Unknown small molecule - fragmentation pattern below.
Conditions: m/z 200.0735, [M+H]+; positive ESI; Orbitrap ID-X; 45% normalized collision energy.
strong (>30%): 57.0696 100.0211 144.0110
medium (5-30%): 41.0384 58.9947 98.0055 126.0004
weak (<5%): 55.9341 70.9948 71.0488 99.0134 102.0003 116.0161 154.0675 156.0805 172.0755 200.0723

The [M+H]+ assignment implies a neutral mass of 200.0735 - 1.0073 = 199.0662 Da.
5 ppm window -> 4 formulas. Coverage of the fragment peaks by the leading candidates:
C4H14ClN5S +1.9 ppm, 52%
C9H13NO2S -2.4 ppm, 98%
C6H11F2NO4 +3.1 ppm, 39%
m/z 116.0161 fits C9H13NO2S (as C4H6NOS+) and rules out C4H14ClN5S.
Most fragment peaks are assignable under C9H13NO2S, so it is kept (-2.4 ppm, RDBE 4).
Working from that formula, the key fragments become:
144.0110 C5H6NO2S+, loss of butene (C4H8)
126.0004 C5H4NOS+, loss of C4H10O
100.0211 C4H6NS+, loss of C5H8O2
98.0055 C4H4NS+, loss of C5H10O2
57.0696 C4H9+, loss of C5H5NO2S; butyl cation
Fragmentation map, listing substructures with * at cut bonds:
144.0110 *Cc1ncc(C(=O)O)s1
126.0004 *Cc1ncc(C(*)=O)s1
100.0211 *Cc1ncc(*)s1
98.0055 *Cc1ncc(*)s1
Spectrum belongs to 2-(2,2-dimethylpropyl)-1,3-thiazole-5-carboxylic acid (C9H13NO2S); structure given as CC(C)(C)Cc1ncc(C(=O)O)s1.
